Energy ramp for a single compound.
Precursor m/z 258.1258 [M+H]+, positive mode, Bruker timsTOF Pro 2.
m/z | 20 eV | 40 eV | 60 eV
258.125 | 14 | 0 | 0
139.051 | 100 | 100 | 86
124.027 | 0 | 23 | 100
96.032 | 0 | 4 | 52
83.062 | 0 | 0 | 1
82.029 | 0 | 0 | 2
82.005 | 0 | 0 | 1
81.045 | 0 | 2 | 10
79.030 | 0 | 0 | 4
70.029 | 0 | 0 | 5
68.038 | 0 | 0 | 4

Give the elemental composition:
C11H16FN3O3
Chemical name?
2-(fluoromethyl)-4-(5-methoxy-1-methyl-1H-pyrazole-3-carbonyl)morpholine
Output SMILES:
COc1cc(C(=O)N2CCOC(CF)C2)nn1C
